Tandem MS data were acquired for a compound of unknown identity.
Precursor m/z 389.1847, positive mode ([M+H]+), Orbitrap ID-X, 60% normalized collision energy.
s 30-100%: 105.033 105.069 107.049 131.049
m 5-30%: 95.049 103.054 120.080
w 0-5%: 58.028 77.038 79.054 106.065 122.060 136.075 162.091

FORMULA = C24H24N2O3
SMILES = CN(Cc1ccc(O)cc1)C(=O)CC(NC(=O)c1ccccc1)c1ccccc1
